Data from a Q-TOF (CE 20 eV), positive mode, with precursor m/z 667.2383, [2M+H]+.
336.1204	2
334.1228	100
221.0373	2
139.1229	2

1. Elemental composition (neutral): C16H19N3O3S
2. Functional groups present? amide, lactam, furan, thiazole
3. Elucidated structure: O=C(NCCN1CCCCCC1=O)c1cnc(-c2ccco2)s1
